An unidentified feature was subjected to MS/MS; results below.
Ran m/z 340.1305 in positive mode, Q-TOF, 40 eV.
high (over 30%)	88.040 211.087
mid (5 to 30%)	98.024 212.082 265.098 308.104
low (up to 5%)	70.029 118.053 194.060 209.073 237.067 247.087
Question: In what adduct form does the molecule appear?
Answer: [M+H]+
Question: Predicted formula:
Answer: C18H17N3O4
Question: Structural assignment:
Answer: COC(=O)NCCC(=O)Nc1ccc(-c2nc3ccccc3o2)cc1
